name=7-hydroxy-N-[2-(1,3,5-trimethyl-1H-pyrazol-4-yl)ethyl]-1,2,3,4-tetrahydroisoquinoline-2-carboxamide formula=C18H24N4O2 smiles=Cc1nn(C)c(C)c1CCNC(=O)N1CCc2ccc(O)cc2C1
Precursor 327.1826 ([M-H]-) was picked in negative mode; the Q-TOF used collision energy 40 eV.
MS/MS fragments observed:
119.050 26 C8H7O-
146.061 8 C9H8NO-
148.077 100 C9H10NO-
